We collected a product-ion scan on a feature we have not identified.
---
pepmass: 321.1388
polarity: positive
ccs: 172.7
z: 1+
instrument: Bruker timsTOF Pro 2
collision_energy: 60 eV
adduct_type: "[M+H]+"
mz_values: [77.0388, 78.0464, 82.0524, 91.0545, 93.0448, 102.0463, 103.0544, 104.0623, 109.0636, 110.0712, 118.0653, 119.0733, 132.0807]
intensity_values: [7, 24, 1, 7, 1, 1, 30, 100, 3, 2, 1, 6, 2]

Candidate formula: C15H20N4O2S. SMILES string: Cc1cncnc1NCc1ccc(CS(=O)(=O)N(C)C)cc1.
